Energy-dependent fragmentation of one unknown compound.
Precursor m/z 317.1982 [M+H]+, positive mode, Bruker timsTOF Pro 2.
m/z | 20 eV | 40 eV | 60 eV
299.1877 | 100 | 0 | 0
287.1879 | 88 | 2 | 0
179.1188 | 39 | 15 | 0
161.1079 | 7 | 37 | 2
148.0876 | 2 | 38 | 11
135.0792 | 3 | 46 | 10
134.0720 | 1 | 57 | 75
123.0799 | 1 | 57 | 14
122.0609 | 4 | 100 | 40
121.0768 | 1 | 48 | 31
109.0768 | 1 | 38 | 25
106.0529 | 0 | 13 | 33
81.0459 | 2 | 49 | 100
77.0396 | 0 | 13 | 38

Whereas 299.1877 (C17H23N4O+) is the most intense fragment under gentle conditions, 81.0459 (C4H5N2+) prevails under harsh ones.
formula	C17H24N4O2
smiles	COc1cccc(CNC2CCOC2c2ccnn2C(C)C)n1
name	(2S,3S)-N-[(6-methoxypyridin-2-yl)methyl]-2-[1-(propan-2-yl)-1H-pyrazol-5-yl]oxolan-3-amine
